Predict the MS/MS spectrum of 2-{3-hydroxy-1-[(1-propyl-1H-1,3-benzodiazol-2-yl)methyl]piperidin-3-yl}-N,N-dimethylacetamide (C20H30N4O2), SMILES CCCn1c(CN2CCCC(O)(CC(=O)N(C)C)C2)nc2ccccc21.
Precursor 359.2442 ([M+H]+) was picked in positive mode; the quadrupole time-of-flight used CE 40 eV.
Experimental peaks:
30-100%:
112.076 [C6H10NO+], 136.076 [C8H10NO+], 173.108 [C11H13N2+], 181.134 [C10H17N2O+], 199.145 [C10H19N2O2+]
5-30%:
96.081 [C6H10N+], 145.077 [C9H9N2+], 152.108 [C9H14NO+], 153.103 [C8H13N2O+], 154.087 [C8H12NO2+], 161.108 [C10H13N2+], 169.134 [C9H17N2O+]
